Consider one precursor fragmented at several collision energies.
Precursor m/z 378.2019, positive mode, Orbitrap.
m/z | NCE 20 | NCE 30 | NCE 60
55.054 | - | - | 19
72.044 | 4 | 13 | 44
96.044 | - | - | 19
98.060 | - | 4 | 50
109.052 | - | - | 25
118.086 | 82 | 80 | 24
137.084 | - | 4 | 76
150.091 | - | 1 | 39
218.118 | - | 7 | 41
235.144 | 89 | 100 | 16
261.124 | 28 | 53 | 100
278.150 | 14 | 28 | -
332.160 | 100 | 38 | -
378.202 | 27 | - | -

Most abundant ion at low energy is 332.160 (C17H22N3O4+); at high energy it is 261.124 (C14H17N2O3+).
ADDUCT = [M+H]+
FRAGMENTS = 332.160 C17H22N3O4+; 278.150 C14H20N3O3+; 261.124 C14H17N2O3+; 235.144 C13H19N2O2+; 218.118 C13H16NO2+; 150.091 C9H12NO+; 137.084 C8H11NO+; 118.086 C5H12NO2+
FORMULA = C19H27N3O5
SMILES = CCOC(=O)CCNC(=O)NCC1CC(=O)N(c2ccc(OCC)cc2)C1
